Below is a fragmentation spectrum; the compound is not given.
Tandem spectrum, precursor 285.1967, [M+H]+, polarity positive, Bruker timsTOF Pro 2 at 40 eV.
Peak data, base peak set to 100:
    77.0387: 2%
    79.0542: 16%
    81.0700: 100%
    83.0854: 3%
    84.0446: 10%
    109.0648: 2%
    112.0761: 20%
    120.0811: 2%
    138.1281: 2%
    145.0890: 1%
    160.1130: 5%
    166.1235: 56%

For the [M+H]+ case the neutral comes to 285.1967 - 1.0073 = 284.1894 Da.
The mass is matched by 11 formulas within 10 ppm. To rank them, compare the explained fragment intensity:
C18H24N2O +2.0 ppm, 100%
C15H25FN2O2 -2.1 ppm, 97%
C15H28N2OS -9.9 ppm, 97%
C11H21FN8 +7.4 ppm, 60%
Parsimony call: C18H24N2O (+2.0 ppm, RDBE 8) beats C15H25FN2O2, which covers the fragments equally but needs more heteroatom kinds.
With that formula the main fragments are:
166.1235 C10H16NO+, loss of C8H9N
112.0761 C6H10NO+, loss of C12H15N
84.0446 C4H6NO+, loss of C14H19N
81.0700 C6H9+, loss of C12H16N2O
79.0542 C6H7+, loss of C12H18N2O
Substructures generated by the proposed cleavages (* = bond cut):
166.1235 *C(C)CNC(=O)C1CC=CCC1
84.0446 *C(=O)NCC(*)C
81.0700 *C1CC=CCC1
79.0542 *C1CC=CCC1
Everything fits N-[2-(2,3-dihydro-1H-indol-1-yl)propyl]cyclohex-3-ene-1-carboxamide, C18H24N2O, SMILES CC(CNC(=O)C1CC=CCC1)N1CCc2ccccc21.
